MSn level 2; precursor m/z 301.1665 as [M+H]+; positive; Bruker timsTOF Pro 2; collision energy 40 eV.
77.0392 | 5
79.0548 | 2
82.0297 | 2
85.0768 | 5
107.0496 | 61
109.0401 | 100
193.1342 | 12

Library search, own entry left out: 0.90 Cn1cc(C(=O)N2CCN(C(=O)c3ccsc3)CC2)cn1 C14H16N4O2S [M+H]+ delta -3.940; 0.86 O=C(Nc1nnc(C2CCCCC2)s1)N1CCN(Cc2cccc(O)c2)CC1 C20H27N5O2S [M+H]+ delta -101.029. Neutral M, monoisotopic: 300.1586. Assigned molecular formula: C16H20N4O2. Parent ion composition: C16H21N4O2+. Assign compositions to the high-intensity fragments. 193.1342 C11H17N2O+; 109.0401 C5H5N2O+; 107.0496 C7H7O+; 85.0768 C4H9N2+; 77.0392 C6H5+. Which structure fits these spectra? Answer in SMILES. Cc1[nH]ncc1C(=O)N1CCN(Cc2cccc(O)c2)CC1.
